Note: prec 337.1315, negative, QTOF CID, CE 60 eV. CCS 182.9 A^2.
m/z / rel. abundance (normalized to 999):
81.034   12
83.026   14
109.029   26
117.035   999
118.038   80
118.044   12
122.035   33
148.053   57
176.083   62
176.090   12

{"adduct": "[M-H]-", "formula": "C18H18N4O3", "smiles": "O=C(NC1CCCN(c2ncc[nH]c2=O)C1)c1cc2ccccc2o1"}
